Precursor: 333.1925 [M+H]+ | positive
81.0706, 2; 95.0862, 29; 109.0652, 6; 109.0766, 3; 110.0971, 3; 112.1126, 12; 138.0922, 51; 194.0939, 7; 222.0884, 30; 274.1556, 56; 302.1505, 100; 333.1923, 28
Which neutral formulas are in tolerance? C10H24N10OS (-0.9 ppm), C17H24N4O3 (+1.2 ppm), C11H25N8O2P (+4.3 ppm), C17H24F4N2 (-7.0 ppm); 26 CHNOPSFCl formulas within 10 ppm
What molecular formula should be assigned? C17H24N4O3
Proposed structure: CN1C(=O)COC(C(=O)N2CCC3(CCC3)C2)C1c1cnn(C)c1
Best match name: (5S,6R)-6-{6-azaspiro[3.4]octane-6-carbonyl}-4-methyl-5-(1-methyl-1H-pyrazol-4-yl)morpholin-3-one
Instrument: Bruker timsTOF Pro 2
CE: 20 eV
CCS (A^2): 182.4
